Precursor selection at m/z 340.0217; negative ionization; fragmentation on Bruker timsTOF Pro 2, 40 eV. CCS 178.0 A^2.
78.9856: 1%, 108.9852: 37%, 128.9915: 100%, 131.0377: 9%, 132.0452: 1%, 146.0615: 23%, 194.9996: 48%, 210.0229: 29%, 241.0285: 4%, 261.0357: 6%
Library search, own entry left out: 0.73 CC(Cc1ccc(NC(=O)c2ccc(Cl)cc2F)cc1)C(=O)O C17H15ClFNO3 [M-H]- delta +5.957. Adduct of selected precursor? [M-H]-. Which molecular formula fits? C15H13ClFNO3S. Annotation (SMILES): CS(=O)(=O)Cc1cccc(NC(=O)c2ccc(Cl)cc2F)c1.
